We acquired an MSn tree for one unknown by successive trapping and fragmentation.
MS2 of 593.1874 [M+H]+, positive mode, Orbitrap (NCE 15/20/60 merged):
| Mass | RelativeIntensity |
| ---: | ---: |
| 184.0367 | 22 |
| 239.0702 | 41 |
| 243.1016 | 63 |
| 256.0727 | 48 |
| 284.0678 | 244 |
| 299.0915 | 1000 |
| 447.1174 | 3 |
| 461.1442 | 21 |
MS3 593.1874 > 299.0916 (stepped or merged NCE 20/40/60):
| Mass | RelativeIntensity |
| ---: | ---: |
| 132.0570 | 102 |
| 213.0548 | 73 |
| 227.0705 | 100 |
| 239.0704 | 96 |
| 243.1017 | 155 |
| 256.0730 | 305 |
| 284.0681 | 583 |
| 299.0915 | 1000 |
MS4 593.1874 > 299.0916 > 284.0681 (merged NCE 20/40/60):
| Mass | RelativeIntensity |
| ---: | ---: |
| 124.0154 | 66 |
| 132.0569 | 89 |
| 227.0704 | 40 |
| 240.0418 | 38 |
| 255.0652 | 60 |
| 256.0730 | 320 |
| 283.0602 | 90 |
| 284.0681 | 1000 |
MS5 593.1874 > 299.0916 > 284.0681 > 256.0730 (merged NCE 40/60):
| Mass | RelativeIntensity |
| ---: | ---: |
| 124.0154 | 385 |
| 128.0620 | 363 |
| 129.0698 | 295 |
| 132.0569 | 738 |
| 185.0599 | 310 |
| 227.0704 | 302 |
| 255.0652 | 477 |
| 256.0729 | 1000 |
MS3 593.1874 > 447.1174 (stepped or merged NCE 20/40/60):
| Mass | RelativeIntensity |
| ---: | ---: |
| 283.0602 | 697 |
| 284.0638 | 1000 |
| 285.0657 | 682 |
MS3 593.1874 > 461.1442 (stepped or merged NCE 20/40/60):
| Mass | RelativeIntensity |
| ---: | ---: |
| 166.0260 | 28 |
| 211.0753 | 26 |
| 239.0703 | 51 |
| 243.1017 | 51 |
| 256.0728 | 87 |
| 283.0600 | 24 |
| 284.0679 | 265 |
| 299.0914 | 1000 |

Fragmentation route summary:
C28H33O14+ -(C11H18O9)-> C17H15O5+ -(CH3)-> C16H12O5+ -(CO)-> C15H12O4+
C28H33O14+ -(C5H8O4)-> C23H25O10+
formula: C28H32O14
class: Isoflavonoid O-glycosides
np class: Shikimates and Phenylpropanoids / Isoflavonoids
smiles: COc1ccc(-c2coc3cc(OC4OC(COC5OCC(O)(CO)C5O)C(O)C(O)C4O)c(OC)cc3c2=O)cc1
main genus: Glycosmis
